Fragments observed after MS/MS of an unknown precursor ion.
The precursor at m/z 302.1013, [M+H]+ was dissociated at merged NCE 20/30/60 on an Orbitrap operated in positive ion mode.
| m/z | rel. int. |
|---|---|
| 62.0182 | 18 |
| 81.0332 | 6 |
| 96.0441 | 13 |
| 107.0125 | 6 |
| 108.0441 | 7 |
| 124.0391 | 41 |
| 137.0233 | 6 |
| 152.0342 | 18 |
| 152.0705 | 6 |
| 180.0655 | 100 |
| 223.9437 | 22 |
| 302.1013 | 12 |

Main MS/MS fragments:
180.0655 C9H10NO3+, 152.0342 C7H6NO3+, 124.0391 C6H6NO2+, 108.0441 C6H6NO+, 107.0125 C6H3O2+
Ion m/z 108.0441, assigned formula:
C6H6NO+
Assign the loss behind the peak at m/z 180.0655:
C7H6O2
Molecular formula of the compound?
C16H15NO5
Calc. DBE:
10
Please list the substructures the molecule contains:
ester, aniline nitrogen, benzene ring
Structure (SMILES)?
CCOC(=O)c1ccc(Oc2ccc3c(c2)OCO3)c(N)c1
